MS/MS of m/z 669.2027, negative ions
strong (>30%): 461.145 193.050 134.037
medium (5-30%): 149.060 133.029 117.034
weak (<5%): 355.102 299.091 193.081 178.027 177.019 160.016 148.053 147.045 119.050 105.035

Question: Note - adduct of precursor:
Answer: [M+HCOO]-
Question: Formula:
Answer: C29H36O15
Question: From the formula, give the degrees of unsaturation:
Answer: 12
Question: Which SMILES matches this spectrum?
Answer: COc1cc(C=CC(=O)OCc2ccc(OC3OC(CO)C(O)C(O)C3O)cc2)ccc1OC1OC(CO)C(O)C(O)C1O
Question: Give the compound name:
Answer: Bletilloside A
Question: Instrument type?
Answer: Orbitrap ID-X, MSn scans merged into one pseudo-MS2
Question: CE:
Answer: merged NCE 15/20/40/60
